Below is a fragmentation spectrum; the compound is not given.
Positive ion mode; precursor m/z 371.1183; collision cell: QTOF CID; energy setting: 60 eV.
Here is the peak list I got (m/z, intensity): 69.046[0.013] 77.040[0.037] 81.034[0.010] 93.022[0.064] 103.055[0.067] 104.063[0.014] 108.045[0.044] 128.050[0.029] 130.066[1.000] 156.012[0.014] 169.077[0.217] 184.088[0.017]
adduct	[M+H]+
neutral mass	370.1100
precursor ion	C18H19N4O3S+
fragments	169.077 C11H9N2+, 130.066 C9H8N+, 108.045 C6H6NO+, 103.055 C8H7+, 77.040 C6H5+
diagnostic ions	77.040 = phenyl
formula	C18H18N4O3S
rdbe	12
smiles	COc1ccc(S(=O)(=O)N2CC(n3ccnc3)Cc3ccccc32)cn1
name	3-(1H-imidazol-1-yl)-1-[(6-methoxypyridin-3-yl)sulfonyl]-1,2,3,4-tetrahydroquinoline
